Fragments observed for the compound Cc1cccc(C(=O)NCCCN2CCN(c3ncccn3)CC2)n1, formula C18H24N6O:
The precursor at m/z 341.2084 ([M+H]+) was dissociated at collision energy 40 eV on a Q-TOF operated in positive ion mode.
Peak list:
w (below 5%) at m/z 148.0879 [C8H10N3+], 159.0926 [C10H11N2+].
m (5-30%) at m/z 119.0612 [C7H7N2+], 122.0719 [C6H8N3+].
s (above 30% of base peak) at m/z 92.0499 [C6H6N+], 120.0451 [C7H6NO+], 149.0718 [C8H9N2O+], 177.1032 [C10H13N2O+].
